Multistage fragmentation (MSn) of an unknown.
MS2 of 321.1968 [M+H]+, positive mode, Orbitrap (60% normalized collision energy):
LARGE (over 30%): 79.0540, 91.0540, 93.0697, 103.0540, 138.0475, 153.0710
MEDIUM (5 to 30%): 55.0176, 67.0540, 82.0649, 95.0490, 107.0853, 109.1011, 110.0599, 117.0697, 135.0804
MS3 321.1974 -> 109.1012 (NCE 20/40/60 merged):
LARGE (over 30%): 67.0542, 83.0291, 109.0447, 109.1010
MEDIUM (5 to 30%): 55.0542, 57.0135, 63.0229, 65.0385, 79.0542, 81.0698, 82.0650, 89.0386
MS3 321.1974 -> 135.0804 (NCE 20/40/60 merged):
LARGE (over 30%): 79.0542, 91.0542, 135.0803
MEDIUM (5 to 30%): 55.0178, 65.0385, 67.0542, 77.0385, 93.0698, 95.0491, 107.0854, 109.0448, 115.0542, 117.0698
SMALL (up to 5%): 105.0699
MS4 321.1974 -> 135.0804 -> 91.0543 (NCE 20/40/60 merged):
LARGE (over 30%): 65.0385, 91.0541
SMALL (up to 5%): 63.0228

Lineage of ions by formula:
C18H26FN2O2+ -(C10H13FN2O2)-> C8H13+
C18H26FN2O2+ -(C9H15FN2O)-> C9H11O+ -(C2H4O)-> C7H7+
FORMULA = C18H25FN2O2
SMILES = COc1ccc(F)cc1CCNC(=O)C1CC12CCC(N)CC2
